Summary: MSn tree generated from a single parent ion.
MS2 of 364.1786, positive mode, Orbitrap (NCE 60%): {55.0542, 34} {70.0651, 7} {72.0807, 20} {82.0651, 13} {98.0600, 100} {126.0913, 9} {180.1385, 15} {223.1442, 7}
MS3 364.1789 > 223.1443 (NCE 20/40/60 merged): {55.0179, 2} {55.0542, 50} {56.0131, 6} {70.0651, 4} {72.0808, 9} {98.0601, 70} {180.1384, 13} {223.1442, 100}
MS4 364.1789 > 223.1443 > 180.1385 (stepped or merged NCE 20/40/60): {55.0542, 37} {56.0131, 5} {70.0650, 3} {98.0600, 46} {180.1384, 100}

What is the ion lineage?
C19H27ClN3O2+ -(C7H8ClN)-> C12H19N2O2+ -(CHNO)-> C11H18NO+
adduct: [M+H]+
formula: C19H26ClN3O2
smiles: Cc1ccc(Cl)cc1NC(=O)N1CCC(CC(=O)N2CCCC2)CC1
name: N-(5-CHLORO-2-METHYLPHENYL)-4-[2-OXO-2-(PYRROLIDIN-1-YL)ETHYL]PIPERIDINE-1-CARBOXAMIDE
